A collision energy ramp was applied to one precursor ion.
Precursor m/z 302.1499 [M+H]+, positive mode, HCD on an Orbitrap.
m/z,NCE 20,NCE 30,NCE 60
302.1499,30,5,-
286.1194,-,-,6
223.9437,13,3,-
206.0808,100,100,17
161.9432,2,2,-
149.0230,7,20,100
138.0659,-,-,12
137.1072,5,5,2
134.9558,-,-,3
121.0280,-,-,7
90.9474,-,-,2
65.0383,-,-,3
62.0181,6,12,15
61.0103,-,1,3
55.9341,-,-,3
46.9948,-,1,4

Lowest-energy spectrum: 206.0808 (C11H12NO3+) on top. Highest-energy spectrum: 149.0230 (C8H5O3+) on top.
FRAGMENTS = 206.0808 C11H12NO3+; 149.0230 C8H5O3+
FORMULA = C16H19N3O3
SMILES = Cc1cc(C)n(CC(C)NC(=O)c2ccc3c(c2)OCO3)n1
NAME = N-[2-(3,5-dimethyl-1H-pyrazol-1-yl)-1-methylethyl]-1,3-benzodioxole-5-carboxamide
